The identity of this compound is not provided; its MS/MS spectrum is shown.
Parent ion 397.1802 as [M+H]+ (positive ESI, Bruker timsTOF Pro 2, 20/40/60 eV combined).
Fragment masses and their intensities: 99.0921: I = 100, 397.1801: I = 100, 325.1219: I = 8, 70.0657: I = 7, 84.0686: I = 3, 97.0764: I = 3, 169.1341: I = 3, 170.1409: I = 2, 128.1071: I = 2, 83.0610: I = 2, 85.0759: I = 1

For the [M+H]+ case the neutral comes to 397.1802 - 1.0073 = 396.1729 Da.
Formula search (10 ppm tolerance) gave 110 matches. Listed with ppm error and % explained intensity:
C12H28N8O3S2 +0.9 ppm, 100%
C21H30Cl2N2O -1.5 ppm, 100%
C19H28N2O5S +2.6 ppm, 100%
Coverage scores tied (C19H28N2O5S, C12H28N8O3S2); formula set to C19H28N2O5S (+2.6 ppm, RDBE 7).
Assigned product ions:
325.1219 C15H21N2O4S+, loss of C4H8O
169.1341 C9H17N2O+, loss of C10H12O4S
99.0921 C5H11N2+, loss of C14H18O5S
97.0764 C5H9N2+, loss of C14H20O5S
84.0686 C4H8N2+, loss of C15H21O5S
70.0657 C4H8N+, loss of C15H21NO5S
Which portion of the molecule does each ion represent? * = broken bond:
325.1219 *CN1CCN(S(=O)(=O)c2cc(C(=O)O)ccc2C(C)C)CC1
169.1341 *N1CCN(CC2CCOC2)CC1
99.0921 *CN1CCN(*)CC1
97.0764 *CN1CCN(*)CC1
Final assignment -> 3-({4-[(oxolan-3-yl)methyl]piperazin-1-yl}sulfonyl)-4-(propan-2-yl)benzoic acid, C19H28N2O5S, CC(C)c1ccc(C(=O)O)cc1S(=O)(=O)N1CCN(CC2CCOC2)CC1
